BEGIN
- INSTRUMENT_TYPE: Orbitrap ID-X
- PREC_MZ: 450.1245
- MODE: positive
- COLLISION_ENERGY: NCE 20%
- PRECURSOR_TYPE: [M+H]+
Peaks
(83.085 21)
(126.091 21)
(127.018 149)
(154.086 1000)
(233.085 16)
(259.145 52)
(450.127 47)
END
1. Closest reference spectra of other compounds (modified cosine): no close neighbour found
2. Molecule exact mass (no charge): 449.1176
3. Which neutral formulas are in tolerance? C21H24ClN3O4S (-0.8 ppm), C19H18ClF2N7O2 (-1.4 ppm), C16H21F2N5O6S (-1.9 ppm); 142 CHNOPSFCl formulas within 5 ppm
4. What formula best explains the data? C21H24ClN3O4S
5. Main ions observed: 154.086 C8H12NO2+, 127.018 C9H3O+
6. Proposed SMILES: c1(NC(=O)C2CC(=O)NC(CC)C2)ccc(C)c(S(=O)(=O)Nc2ccc(Cl)cc2)c1
